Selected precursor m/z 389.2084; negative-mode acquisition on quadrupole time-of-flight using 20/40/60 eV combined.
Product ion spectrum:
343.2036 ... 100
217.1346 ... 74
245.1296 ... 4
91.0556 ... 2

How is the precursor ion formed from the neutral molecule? [M+HCOO]-. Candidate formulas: C20H28N2O3 (+0.6 ppm), C13H28N8OS (-1.4 ppm), C14H29N6O2P (+3.6 ppm), C19H33ClO3 (-4.7 ppm); 27 CHNOPSFCl formulas within 10 ppm. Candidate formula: C20H28N2O3. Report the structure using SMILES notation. Cc1ccccc1C(=O)NC1CCN(C(=O)C2(O)CCCCC2)CC1. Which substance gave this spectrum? N-[1-(1-hydroxycyclohexanecarbonyl)piperidin-4-yl]-2-methylbenzamide.
